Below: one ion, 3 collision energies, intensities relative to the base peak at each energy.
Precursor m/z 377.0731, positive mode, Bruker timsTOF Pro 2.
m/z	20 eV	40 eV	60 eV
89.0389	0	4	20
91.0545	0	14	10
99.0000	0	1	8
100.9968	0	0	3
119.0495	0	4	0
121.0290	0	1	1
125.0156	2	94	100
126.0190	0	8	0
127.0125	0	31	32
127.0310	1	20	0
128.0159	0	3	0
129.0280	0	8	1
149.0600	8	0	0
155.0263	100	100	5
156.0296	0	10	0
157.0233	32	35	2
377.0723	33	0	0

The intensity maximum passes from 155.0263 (C8H8ClO+) at low energy to 125.0156 (C7H6Cl+) at high energy.
Adduct: [M+H]+
Fragments: 155.0263 C8H8ClO+; 127.0310 C7H8Cl+; 125.0156 C7H6Cl+; 91.0545 C7H7+; 89.0389 C7H5+
Formula: C18H17ClN2O3S
Smiles: CCOc1ccccc1-c1nnc(SCc2c(Cl)cccc2OC)o1
